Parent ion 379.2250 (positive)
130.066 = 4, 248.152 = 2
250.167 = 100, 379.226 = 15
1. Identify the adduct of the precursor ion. [M+H]+
2. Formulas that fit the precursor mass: C18H27FN6O2 (-0.6 ppm), C21H26N6O (+2.4 ppm), C13H27F5N6O (+2.8 ppm); 44 CHNOPSFCl formulas within 10 ppm
3. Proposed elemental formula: C21H26N6O
4. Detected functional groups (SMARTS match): amide; secondary amine; benzene ring; indole; pyrrolidine; pyrimidine
5. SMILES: CNC(=O)c1nc(C)c(C)c(N2CCC(NCc3cccc4cc[nH]c34)C2)n1
6. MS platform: Bruker timsTOF Pro 2
7. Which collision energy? 20 eV
8. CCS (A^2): 190.6
